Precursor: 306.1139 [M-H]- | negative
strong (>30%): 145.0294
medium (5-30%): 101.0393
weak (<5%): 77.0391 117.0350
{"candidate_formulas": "C19H17NO3 (+1.1 ppm), C8H20ClF2N5O3 (-3.6 ppm), C9H18ClF4N5 (+8.1 ppm); 37 CHNOPSFCl formulas within 10 ppm", "formula": "C19H17NO3", "fragments": "145.0294 C9H5O2-; 101.0393 C8H5-", "smiles": "CCc1cccc(C)c1NC(=O)c1cc(=O)c2ccccc2o1", "instrument": "Bruker timsTOF Pro 2", "collision_energy": "40 eV", "ccs": "176.1"}
